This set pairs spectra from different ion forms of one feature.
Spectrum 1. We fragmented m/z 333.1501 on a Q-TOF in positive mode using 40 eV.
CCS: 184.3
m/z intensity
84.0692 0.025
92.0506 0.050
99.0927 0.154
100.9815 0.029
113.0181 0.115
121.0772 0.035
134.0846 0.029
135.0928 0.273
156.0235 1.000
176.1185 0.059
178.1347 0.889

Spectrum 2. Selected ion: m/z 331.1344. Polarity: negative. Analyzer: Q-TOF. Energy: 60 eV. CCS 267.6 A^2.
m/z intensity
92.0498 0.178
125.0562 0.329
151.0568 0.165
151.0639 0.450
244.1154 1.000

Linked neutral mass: 332.1428 from 333.1501 as [M+H]+; 332.1417 from 331.1344 as [M-H]-
What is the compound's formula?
C15H20N6OS
What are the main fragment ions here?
from the [M+H]+ precursor, 178.1347 C10H16N3+; 156.0235 C5H6N3OS+; 135.0928 C8H11N2+; 113.0181 C4H5N2S+; 99.0927 C5H11N2+
Top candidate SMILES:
CCc1nnc(NC(=O)N2CCN(Cc3ccccn3)CC2)s1
